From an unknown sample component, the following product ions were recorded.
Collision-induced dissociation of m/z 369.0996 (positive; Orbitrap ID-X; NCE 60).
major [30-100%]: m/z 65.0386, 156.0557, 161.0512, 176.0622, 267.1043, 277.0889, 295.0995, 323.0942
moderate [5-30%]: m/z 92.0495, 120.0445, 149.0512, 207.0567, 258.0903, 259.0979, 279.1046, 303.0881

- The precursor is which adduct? [M+H]+
- Mass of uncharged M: 368.0921
- Write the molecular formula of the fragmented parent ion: C18H14FN4O4+
- What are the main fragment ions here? 323.0942 C17H12FN4O2+; 303.0881 C17H11N4O2+; 295.0995 C16H12FN4O+; 279.1046 C16H12FN4+; 277.0889 C16H10FN4+; 259.0979 C16H11N4+; 120.0445 C7H6NO+; 92.0495 C6H6N+
- Write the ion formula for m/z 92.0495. C6H6N+
- Losses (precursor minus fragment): CH2O2 (formic acid (or H2O + CO)) to 323.0942
- Which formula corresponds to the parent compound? C18H13FN4O4
- Which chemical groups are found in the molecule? carboxylic acid, aniline nitrogen, benzene ring, pyrimidine, aryl fluoride
- Report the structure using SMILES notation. O=C(O)c1ccc(Nc2nc(Nc3cccc(C(=O)O)c3)ncc2F)cc1
